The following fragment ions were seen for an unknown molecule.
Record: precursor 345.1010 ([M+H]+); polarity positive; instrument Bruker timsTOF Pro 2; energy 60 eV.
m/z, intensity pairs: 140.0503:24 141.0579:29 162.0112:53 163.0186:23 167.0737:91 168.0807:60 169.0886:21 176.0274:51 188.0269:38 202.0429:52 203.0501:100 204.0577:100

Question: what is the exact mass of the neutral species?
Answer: 344.0928
Question: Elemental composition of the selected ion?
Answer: C18H18ClN2O3+
Question: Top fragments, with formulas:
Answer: 204.0577 C12H11ClN+, 168.0807 C12H10N+, 167.0737 C12H9N+
Question: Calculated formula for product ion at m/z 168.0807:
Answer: C12H10N+
Question: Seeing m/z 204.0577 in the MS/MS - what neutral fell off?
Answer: C6H7NO3
Question: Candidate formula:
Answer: C18H17ClN2O3
Question: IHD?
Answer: 11
Question: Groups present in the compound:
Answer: carboxylic acid, amide, benzene ring, pyridine, pyrrolidine, aryl chloride
Question: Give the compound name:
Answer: 1-(6-chloro-2-cyclopropylquinoline-4-carbonyl)pyrrolidine-3-carboxylic acid
Question: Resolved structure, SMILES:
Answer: O=C(O)C1CCN(C(=O)c2cc(C3CC3)nc3ccc(Cl)cc23)C1
